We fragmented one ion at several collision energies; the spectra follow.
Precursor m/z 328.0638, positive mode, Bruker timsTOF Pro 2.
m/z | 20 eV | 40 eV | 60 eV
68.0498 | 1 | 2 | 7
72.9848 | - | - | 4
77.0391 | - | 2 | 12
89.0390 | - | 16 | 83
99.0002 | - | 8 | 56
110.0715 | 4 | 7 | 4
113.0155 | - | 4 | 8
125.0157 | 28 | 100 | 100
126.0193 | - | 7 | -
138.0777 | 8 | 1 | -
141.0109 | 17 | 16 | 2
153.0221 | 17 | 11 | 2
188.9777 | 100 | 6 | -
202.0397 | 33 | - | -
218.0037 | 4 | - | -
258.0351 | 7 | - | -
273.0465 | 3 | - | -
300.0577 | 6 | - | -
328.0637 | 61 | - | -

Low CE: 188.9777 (C7H6ClO2S+) most intense. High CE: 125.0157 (C7H6Cl+) most intense.
adduct: [M+H]+
fragments: 202.0397 C5H8N5O2S+; 188.9777 C7H6ClO2S+; 125.0157 C7H6Cl+; 89.0390 C7H5+; 77.0391 C6H5+
formula: C12H14ClN5O2S
smiles: c1c(C)ccc(S(=O)(=O)N2CCC(c3nn[nH]n3)C2)c1Cl
